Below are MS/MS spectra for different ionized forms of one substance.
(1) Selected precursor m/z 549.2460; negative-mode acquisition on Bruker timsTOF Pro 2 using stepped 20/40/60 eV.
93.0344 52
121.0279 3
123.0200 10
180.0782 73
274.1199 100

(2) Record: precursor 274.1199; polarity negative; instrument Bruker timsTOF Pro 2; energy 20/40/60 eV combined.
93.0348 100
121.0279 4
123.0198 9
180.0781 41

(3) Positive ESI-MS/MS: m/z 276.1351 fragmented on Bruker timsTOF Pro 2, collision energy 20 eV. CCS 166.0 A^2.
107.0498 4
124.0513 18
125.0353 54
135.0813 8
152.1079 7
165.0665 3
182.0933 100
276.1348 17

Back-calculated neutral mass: 275.1266 from 549.2460 as [2M-H]-, 275.1272 from 274.1199 as [M-H]-, 275.1278 from 276.1351 as [M+H]+.
{"formula": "C14H17N3O3", "fragments": "from the [M+H]+ precursor, 182.0933 C8H12N3O2+; 152.1079 C9H14NO+; 135.0813 C9H11O+; 125.0353 C5H5N2O2+; 124.0513 C5H6N3O+", "smiles": "Cc1n[nH]c(C(=O)NC(C)COc2ccccc2)c1O", "name": "4-hydroxy-3-methyl-N-(1-phenoxypropan-2-yl)-1H-pyrazole-5-carboxamide"}
